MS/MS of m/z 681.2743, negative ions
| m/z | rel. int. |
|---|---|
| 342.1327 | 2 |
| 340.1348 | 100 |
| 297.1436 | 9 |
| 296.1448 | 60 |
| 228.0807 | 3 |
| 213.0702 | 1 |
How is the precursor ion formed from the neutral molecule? [2M-H]-. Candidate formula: C15H23N3O4S. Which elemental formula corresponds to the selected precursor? C30H45N6O8S2-. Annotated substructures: carboxylic acid, sulfonamide, piperidine, pyrazole. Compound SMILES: Cn1cc(S(=O)(=O)N2CCCC(C(=O)O)C2)c(C2CCCC2)n1. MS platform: Bruker timsTOF Pro 2. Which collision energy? stepped 20/40/60 eV. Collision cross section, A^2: 255.1.
